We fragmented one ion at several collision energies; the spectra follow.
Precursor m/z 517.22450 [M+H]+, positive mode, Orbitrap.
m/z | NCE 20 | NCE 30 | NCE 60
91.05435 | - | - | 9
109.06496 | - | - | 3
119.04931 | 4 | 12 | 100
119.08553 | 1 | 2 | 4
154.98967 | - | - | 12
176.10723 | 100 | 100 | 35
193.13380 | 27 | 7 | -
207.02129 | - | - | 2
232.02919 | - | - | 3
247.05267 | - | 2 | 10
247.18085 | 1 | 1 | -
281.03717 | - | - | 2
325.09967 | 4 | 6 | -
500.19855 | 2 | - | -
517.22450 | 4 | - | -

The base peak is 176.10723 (C11H14NO+) when the collision energy is low and 119.04931 (C8H7O+) when it is high.
{"fragments": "193.13380 C11H17N2O+, 176.10723 C11H14NO+, 119.04931 C8H7O+", "formula": "C31H33ClN2O3", "class": "Homoisoflavones", "smiles": "Cc1ccc(C(=O)N(CCCN)C(c2oc3cc(Cl)ccc3c(=O)c2Cc2ccccc2)C(C)C)cc1"}
